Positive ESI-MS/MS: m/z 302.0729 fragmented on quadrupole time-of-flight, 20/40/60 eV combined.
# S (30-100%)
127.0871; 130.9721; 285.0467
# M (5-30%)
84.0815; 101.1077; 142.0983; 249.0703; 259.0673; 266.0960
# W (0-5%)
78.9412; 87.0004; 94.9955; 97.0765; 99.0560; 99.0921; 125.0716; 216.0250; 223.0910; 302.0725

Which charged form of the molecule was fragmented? [M+H]+. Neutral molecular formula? C12H16ClN3O2S. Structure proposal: C(C(=O)N1CCCN(C(N)=O)CC1)c1ccc(Cl)s1.
